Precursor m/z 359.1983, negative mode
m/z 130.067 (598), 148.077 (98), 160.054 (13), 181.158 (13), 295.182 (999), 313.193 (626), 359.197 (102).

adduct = [M+HCOO]-
candidate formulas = C14H29F3N2S (-0.8 ppm), C16H27FN2O3 (-1.5 ppm), C19H26N2O2 (+2.1 ppm), C14H27ClN6 (+4.9 ppm); 18 CHNOPSFCl formulas within 10 ppm
formula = C19H26N2O2
precursor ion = C20H27N2O4-
groups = alcohol, urea, benzene ring
smiles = O=C(NCCC1=CCCCCC1)NC1c2ccccc2CC1O
instrument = Bruker timsTOF Pro 2
collision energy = 20 eV
ccs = 188.9
